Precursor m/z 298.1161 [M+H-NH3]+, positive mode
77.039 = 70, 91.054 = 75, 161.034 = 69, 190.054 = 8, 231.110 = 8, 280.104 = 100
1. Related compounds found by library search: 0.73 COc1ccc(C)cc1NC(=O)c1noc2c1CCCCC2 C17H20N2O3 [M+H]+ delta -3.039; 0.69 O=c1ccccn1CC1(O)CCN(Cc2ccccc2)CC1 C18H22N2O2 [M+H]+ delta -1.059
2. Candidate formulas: C14H17F3N4O (-0.2 ppm), C10H23ClN4O5 (-1.0 ppm), C14H22F4OS (+8.4 ppm); 41 CHNOPSFCl formulas within 10 ppm
3. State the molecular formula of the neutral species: C14H17F3N4O
4. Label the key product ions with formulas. 280.104 C14H13F3N3+, 91.054 C7H7+, 77.039 C6H5+
5. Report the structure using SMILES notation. Cc1cc(C(F)(F)F)nc(C(=O)NC2CC(N)C23CCC3)n1
6. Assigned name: N-{3-aminospiro[3.3]heptan-1-yl}-4-methyl-6-(trifluoromethyl)pyrimidine-2-carboxamide
7. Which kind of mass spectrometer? Bruker timsTOF Pro 2
8. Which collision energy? stepped 20/40 eV
9. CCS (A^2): 163.1
